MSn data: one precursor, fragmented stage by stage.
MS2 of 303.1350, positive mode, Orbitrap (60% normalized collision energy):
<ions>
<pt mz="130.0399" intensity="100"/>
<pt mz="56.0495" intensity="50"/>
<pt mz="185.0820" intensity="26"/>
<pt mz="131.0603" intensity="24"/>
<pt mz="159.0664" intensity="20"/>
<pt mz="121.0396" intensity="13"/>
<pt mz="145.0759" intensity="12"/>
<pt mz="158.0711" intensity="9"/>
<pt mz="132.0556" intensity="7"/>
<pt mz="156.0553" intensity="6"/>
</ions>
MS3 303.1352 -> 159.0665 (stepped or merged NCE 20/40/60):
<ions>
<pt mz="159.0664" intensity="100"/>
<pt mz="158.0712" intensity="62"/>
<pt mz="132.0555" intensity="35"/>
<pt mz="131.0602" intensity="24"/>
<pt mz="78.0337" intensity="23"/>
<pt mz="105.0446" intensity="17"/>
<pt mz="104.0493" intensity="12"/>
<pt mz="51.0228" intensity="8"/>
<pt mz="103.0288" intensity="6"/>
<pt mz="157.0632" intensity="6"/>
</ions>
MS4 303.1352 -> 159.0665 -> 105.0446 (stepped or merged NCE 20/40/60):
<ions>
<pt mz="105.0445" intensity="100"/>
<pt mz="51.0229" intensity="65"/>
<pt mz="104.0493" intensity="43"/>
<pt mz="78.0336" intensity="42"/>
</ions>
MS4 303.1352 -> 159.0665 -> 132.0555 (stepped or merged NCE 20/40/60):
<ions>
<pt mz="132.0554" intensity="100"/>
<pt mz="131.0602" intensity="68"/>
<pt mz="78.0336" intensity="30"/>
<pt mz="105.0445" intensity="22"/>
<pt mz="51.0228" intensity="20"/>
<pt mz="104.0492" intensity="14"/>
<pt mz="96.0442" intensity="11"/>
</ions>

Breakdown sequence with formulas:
C17H15N6+ -(C9H8N2)-> C8H7N4+ -(C2H2N2)-> C6H5N2+
C17H15N6+ -(C9H8N2)-> C8H7N4+ -(CHN)-> C7H6N3+
adduct: [M+H]+
formula: C17H14N6
smiles: c1ccc2c(c1)ncn2C1CN(c2ncnc3cnccc23)C1
